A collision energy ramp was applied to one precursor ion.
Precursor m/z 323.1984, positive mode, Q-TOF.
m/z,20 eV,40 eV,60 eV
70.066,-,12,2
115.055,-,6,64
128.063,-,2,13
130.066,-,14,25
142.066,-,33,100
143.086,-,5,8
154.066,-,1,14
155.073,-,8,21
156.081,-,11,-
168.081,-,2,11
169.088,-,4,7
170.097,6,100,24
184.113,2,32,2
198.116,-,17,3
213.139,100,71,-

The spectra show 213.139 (C14H17N2+) as the strongest signal at low energy, with 142.066 (C10H8N+) taking its place at high energy.
adduct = [M+H]+
fragments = 213.139 C14H17N2+; 198.116 C13H14N2+; 184.113 C13H14N+; 170.097 C12H12N+; 168.081 C12H10N+; 156.081 C11H10N+; 155.073 C11H9N+; 154.066 C11H8N+
formula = C18H22N6
smiles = c1ccc2c(C3CCN(Cc4nnnn4C4CC4)CC3)c[nH]c2c1
